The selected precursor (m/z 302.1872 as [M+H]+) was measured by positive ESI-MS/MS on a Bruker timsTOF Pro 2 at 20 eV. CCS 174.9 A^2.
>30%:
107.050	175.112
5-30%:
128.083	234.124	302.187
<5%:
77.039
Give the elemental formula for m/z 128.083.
C5H10N3O+
Proposed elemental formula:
C17H23N3O2
Structure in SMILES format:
C(CC)c1nnc(NCc2ccccc2OC2CCCC2)o1
